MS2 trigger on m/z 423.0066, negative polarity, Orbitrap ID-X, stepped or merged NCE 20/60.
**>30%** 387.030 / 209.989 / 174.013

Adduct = [M+Cl]-
Neutral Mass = 388.0372
Candidate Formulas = C15H12ClF3N4OS (-0.1 ppm), C9H12Cl2F2N8O3 (-1.4 ppm), C12H18ClF5O2S2 (+3.9 ppm); 117 CHNOPSFCl formulas within 5 ppm
Formula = C15H12ClF3N4OS
Fragments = 387.030 C15H11ClF3N4OS-
Smiles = c1cc(Cl)sc1-c1ncc(NC(=O)N2CC3CC3(C(F)(F)F)C2)cn1
